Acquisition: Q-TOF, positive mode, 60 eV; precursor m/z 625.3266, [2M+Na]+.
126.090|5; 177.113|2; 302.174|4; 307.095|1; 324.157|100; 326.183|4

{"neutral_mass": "301.1678", "formula": "C18H23NO3", "fragments": "324.157 C18H23NNaO3+, 126.090 C5H13NNaO+", "smiles": "C=CC(CC(=O)NC1CCC(C(=O)O)CC1)c1ccccc1"}
